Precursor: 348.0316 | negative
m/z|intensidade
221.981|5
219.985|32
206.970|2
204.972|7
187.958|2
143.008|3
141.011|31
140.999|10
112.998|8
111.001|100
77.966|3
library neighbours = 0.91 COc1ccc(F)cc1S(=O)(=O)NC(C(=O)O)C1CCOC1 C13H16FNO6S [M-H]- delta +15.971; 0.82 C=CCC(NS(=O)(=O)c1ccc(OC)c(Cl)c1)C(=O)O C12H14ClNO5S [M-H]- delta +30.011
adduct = [M-H]-
candidate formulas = C13H16ClNO6S (+0.5 ppm), C12H14ClFN3O4P (-1.6 ppm), C14H11F4NO3S (-2.0 ppm), C9H15ClF3N5S2 (-5.9 ppm), C17H5F2N5O2 (-6.5 ppm); 119 CHNOPSFCl formulas within 10 ppm
formula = C13H16ClNO6S
smiles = COc1ccc(Cl)cc1S(=O)(=O)NC(C(=O)O)C1CCOC1
instrument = Bruker timsTOF Pro 2
collision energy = 40 eV
ccs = 172.7
